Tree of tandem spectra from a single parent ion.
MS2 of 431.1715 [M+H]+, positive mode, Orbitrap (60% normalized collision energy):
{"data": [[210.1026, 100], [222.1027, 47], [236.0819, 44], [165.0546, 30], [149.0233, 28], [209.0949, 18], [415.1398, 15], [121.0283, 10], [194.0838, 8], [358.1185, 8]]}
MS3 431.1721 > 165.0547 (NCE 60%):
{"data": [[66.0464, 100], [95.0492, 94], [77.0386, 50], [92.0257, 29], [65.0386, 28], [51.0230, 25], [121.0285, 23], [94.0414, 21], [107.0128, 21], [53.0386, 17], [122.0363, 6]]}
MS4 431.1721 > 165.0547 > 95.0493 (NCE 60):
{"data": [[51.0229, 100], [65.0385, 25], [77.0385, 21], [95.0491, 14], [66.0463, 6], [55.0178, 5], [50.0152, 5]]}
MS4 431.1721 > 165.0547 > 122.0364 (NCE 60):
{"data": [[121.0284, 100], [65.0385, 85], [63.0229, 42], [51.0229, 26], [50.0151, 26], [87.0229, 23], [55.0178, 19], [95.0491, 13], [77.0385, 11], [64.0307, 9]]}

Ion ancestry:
C24H23N4O4+ -(C15H14N4O)-> C9H9O3+ -(C3H2O2)-> C6H7O+
C24H23N4O4+ -(C15H14N4O)-> C9H9O3+ -(C2H3O)-> C7H6O2+
FORMULA	C24H22N4O4
SMILES	COc1ccc(C(=O)NCC(=O)Nc2ccc(-n3cnc4ccccc43)cc2)cc1OC
